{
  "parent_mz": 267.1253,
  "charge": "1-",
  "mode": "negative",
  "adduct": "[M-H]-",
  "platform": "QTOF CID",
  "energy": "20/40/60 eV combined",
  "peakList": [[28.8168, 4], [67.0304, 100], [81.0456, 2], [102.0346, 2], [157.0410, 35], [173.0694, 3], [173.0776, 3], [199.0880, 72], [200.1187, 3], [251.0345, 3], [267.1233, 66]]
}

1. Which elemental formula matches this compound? C15H16N4O
2. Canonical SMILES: N#Cc1ccc(CNC(=O)CCCn2ccnc2)cc1
